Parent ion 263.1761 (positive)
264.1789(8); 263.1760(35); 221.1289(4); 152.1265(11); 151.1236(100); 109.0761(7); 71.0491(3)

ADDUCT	[M+H]+
FORMULA	C15H22N2O2
GROUPS	amide; pyridine
SMILES	CC(C)N(Cc1ccccn1)C(=O)CC1CCCO1
INSTRUMENT	Bruker timsTOF Pro 2
COLLISION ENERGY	20 eV
CCS	157.5
